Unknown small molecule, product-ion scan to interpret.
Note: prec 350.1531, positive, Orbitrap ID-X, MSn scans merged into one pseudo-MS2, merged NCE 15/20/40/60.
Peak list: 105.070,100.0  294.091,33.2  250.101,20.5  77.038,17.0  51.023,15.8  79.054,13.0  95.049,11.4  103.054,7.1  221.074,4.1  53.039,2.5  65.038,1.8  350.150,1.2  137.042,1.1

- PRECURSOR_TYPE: [M+H]+
- What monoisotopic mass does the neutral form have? 349.1460
- Give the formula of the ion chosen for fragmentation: C17H24N3O3S+
- Fragment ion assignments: 294.091 C13H16N3O3S+; 250.101 C12H16N3OS+; 105.070 C8H9+; 79.054 C6H7+; 77.038 C6H5+
- Any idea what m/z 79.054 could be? C6H7+
- List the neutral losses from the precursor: C4H8 (butene) to 294.091; C5H8O2 (a Boc group, as isobutene + CO2) to 250.101
- Substructure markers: 77.038 = phenyl
- Formula: C17H23N3O3S
- What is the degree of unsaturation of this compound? 8
- Can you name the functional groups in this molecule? carbamate, thioether, benzene ring
- Best-matching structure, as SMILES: S(Cc1ccccc1C)c1nnc(CCNC(=O)OC(C)(C)C)o1
